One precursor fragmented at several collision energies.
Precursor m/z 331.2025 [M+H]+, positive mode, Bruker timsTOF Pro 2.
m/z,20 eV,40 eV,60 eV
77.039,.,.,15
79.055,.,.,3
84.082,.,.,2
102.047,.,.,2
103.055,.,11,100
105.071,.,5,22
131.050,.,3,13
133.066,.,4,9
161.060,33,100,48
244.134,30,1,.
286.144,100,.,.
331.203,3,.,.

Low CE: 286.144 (C17H20NO3+) most intense. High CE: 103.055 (C8H7+) most intense.
FORMULA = C19H26N2O3
NAME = 2-[1-(3,4-dihydro-1H-2-benzopyran-5-carbonyl)piperidin-2-yl]-N-ethylacetamide
SMILES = CCNC(=O)CC1CCCCN1C(=O)c1cccc2c1CCOC2
